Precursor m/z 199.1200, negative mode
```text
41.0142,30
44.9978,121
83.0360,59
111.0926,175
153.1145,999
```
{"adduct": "[M+HCOO]-", "formula": "C7H14N4", "class": "Organonitrogen compounds / Guanidines", "smiles": "NC(=NC(C)(C)CC)NC#N", "name": "Guancydine", "instrument": "Orbitrap ID-X", "collision_energy": "NCE 20"}
